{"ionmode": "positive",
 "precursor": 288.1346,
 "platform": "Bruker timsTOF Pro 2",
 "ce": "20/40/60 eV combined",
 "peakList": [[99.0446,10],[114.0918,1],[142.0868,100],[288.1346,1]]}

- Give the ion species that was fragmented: [M+H]+
- Uncharged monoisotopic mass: 287.1270
- Provide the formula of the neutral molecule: C15H17N3O3
- Annotate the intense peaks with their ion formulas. 142.0868 C7H12NO2+, 99.0446 C5H7O2+
- Deduced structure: O=C(O)C1CCCN(Cc2nc(-c3ccccc3)no2)C1
